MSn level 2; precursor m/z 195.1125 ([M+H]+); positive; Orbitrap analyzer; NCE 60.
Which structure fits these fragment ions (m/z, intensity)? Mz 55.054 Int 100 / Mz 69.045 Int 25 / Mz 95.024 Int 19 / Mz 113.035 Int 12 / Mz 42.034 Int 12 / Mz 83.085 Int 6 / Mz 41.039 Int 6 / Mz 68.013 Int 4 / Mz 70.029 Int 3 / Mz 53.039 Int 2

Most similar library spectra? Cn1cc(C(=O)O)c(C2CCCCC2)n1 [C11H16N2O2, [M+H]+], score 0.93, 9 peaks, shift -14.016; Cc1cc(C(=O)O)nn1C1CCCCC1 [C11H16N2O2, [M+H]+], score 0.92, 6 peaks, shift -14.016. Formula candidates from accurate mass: C10H14N2O2 (-1.6 ppm), C5H15ClN6 (+2.8 ppm). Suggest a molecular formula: C10H14N2O2. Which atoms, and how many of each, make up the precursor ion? C10H15N2O2+. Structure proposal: O=C(O)c1cnn(C2CCCCC2)c1.
